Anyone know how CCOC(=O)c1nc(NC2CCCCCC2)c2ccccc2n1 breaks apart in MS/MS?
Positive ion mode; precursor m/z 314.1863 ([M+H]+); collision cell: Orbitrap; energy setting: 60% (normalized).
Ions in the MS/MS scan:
large [> 30 %]	98.0959 [C6H12N+] 105.0694 144.0552 [C8H6N3+] 162.0657 [C8H8N3O+]
medium [5–30 %]	55.0539 [C4H7+] 79.0537 [C6H7+] 81.0695 [C6H9+] 111.0549 146.0708 [C8H8N3+]
small [≤ 5 %]	70.0647 [C4H8N+] 97.1008 [C7H13+] 135.0436 178.0972
